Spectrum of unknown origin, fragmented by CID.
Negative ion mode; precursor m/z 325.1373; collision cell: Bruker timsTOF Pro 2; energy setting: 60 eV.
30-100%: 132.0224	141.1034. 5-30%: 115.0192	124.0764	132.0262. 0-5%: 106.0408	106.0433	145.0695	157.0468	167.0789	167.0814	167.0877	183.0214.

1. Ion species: [M-H]-
2. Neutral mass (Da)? 326.1442
3. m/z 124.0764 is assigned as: C7H10NO-
4. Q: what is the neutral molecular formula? C16H20F2N2O3
5. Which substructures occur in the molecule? amide; benzene ring
6. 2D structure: NC(=O)C1(NC(=O)Cc2ccc(OC(F)F)cc2)CCCCC1
